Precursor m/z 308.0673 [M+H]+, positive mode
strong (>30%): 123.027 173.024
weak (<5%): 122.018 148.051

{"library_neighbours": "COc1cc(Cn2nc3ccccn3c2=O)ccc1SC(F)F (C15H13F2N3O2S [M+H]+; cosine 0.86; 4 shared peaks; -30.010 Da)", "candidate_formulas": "C14H11F2N3OS (+3.0 ppm), C12H13F3NO3P (+4.9 ppm), C8H14ClN7O2S (-5.9 ppm); 60 CHNOPSFCl formulas within 10 ppm", "formula": "C14H11F2N3OS", "fragments": "173.024 C8H7F2S+", "rdbe": "10", "groups": "thioether; benzene ring; pyridine", "name": "2-({4-[(difluoromethyl)sulfanyl]phenyl}methyl)-2H,3H-[1,2,4]triazolo[4,3-a]pyridin-3-one", "smiles": "O=c1n(Cc2ccc(SC(F)F)cc2)nc2ccccn12", "instrument": "Bruker timsTOF Pro 2", "collision_energy": "40 eV"}
